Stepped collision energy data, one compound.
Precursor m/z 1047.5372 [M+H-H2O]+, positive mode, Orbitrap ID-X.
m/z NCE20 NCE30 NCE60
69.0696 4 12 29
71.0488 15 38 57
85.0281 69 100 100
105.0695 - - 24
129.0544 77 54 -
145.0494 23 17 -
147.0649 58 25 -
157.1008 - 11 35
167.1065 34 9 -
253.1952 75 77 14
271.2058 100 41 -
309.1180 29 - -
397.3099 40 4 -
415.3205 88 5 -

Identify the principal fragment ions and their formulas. 147.0649 C6H11O4+; 145.0494 C6H9O4+; 129.0544 C6H9O3+; 85.0281 C4H5O2+; 71.0488 C4H7O+; 69.0696 C5H9+. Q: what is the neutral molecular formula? C51H84O23. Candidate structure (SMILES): C1(O)C(OC2C(OC3CCC4(C)C(=CCC5C4CCC4(C)C5CC5OC(O)(CCC(C)COC6OC(CO)C(O)C(O)C6O)C(C)C54)C3)OC(CO)C(O)C2OC2OC(CO)C(O)C(O)C2O)OC(C)C(O)C1O. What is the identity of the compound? Protogracillin.
